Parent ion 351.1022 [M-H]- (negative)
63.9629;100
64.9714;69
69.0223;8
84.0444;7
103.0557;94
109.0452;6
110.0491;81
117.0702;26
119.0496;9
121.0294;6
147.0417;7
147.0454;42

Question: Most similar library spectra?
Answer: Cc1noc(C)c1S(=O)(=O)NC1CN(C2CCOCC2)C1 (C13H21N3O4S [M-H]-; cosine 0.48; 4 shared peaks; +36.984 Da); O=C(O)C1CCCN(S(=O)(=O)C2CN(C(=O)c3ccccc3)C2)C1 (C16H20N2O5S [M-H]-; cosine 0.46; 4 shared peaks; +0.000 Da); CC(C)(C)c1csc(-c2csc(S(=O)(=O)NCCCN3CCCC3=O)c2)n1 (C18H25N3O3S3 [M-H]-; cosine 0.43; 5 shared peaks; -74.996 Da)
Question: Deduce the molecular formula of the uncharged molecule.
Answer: C16H20N2O5S
Question: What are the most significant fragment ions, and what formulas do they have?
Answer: 147.0454 C9H7O2-, 119.0496 C8H7O-, 117.0702 C9H9-, 110.0491 C5H6N2O-, 103.0557 C8H7-, 84.0444 C4H6NO-, 64.9714 HO2S-, 63.9629 O2S-
Question: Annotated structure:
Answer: c1(S(=O)(=O)N(C)c2c(C)noc2C)cc(C(=O)O)ccc1C(C)C
Question: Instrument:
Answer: Bruker timsTOF Pro 2
Question: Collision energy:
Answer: 60 eV
Question: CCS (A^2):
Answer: 182.0
